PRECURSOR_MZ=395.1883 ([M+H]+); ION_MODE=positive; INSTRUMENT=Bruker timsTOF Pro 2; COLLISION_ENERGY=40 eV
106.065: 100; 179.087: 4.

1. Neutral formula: C22H23FN4O2
2. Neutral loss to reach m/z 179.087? C11H12N4O
3. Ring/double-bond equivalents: 13
4. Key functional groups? amide; benzene ring; pyridine; pyrazole; aryl fluoride
5. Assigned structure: O=C(Nc1ccn(CCc2ccncc2)n1)C1(c2ccc(F)cc2)CCOCC1
6. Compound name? 4-(4-fluorophenyl)-N-{1-[2-(pyridin-4-yl)ethyl]-1H-pyrazol-3-yl}oxane-4-carboxamide
